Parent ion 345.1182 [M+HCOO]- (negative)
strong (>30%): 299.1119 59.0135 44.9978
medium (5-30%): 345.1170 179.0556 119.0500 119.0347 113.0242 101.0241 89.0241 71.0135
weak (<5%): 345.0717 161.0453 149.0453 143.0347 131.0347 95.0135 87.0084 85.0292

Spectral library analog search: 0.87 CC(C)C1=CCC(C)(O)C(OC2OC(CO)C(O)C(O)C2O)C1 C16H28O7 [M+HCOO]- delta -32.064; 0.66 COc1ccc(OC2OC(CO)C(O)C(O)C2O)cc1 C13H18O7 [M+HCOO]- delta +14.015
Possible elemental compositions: C11H12N10O (+1.5 ppm), C14H20O7 (-3.0 ppm), C10H25ClN4S2 (-3.1 ppm); 20 CHNOPSFCl formulas within 5 ppm
Formula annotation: C14H20O7
Formula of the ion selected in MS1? C15H21O9-
Interpreted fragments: 299.1119 C14H19O7-; 119.0347 C4H7O4-; 113.0242 C5H5O3-; 101.0241 C4H5O3-; 89.0241 C3H5O3-; 71.0135 C3H3O2-; 59.0135 C2H3O2-; 44.9978 CHO2-
Neutral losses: CH2O2 (formic acid from the adduct) to 299.1119
Notable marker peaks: 113.0242 = hexuronic-acid or hexose ring fragment, 59.0135 = acetate or sugar cross-ring ion
What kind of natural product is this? Shikimates and Phenylpropanoids / Phenylethanoids (C6-C2) / Phenylethanoids
Which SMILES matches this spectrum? OCC1OC(OCCc2ccc(O)cc2)C(O)C(O)C1O
Which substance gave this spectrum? Salidroside
Instrument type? Orbitrap ID-X
Energy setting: merged NCE 15/20/60
